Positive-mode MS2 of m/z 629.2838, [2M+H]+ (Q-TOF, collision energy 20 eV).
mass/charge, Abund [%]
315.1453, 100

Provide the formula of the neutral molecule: C16H18N4O3. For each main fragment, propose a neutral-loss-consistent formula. 315.1453 C16H19N4O3+. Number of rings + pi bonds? 10.
